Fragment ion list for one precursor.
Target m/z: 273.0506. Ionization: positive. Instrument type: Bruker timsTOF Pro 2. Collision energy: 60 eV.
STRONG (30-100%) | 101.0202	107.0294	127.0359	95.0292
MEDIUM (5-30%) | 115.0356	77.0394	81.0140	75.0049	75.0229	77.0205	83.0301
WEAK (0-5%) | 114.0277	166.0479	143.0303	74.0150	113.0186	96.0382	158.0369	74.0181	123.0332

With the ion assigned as [M+H]+, the free molecule has mass 273.0506 - 1.0073 = 272.0433.
Of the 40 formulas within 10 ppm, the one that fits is C11H10F2N2O2S (+0.8 ppm, RDBE 7).
What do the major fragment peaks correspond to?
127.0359 C7H5F2+, loss of C4H6N2O2S
115.0356 C6H5F2+, loss of C5H6N2O2S
114.0277 C6H4F2+, loss of C5H7N2O2S
107.0294 C7H4F+, loss of C4H7FN2O2S
95.0292 C6H4F+, loss of C5H7FN2O2S
Structural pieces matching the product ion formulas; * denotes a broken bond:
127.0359 *c1cc(C)c(F)cc1F
115.0356 *c1cc(*)c(F)cc1F
114.0277 *c1cc(*)c(F)cc1F
Structure: Cc1cc(S(=O)(=O)NC2(C#N)CC2)c(F)cc1F (C11H10F2N2O2S).
